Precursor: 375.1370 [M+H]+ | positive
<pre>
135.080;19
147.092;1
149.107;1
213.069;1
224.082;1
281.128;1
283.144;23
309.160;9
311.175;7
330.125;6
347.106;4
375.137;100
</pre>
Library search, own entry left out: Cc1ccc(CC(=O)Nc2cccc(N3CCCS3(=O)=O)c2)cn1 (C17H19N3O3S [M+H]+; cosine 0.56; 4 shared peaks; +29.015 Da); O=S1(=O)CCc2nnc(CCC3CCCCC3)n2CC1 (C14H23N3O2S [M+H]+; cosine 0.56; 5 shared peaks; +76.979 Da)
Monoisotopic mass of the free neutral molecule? 374.1300
Proposed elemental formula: C19H22N2O4S
What's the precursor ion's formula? C19H23N2O4S+
Annotated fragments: 309.160 C19H21N2O2+; 283.144 C17H19N2O2+; 135.080 C9H11O+
The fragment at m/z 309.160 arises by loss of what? H2O2S
What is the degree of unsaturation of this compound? 10
Can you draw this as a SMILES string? CCOc1ccc(CC(=O)Nc2ccc(N3CCCS3(=O)=O)cc2)cc1
Which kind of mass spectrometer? Orbitrap ID-X
Collision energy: 20% (normalized)
